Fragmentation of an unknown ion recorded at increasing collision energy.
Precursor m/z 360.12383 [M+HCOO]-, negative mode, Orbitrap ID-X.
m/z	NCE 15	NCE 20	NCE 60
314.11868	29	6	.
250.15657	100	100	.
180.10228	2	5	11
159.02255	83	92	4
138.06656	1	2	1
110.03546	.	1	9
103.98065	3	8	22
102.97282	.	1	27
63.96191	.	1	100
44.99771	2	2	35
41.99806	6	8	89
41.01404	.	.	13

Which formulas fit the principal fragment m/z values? 314.11868 C13H20N3O4S-; 180.10228 C10H14NO2-; 159.02255 C5H7N2O2S-; 103.98065 C2H2NO2S-; 102.97282 C2HNO2S-; 63.96191 O2S-; 41.01404 CHN2-
Give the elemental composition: C13H21N3O4S
Deduced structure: CC1CCC(O)(c2nc(CS(=O)(=O)NC3CC3)no2)CC1
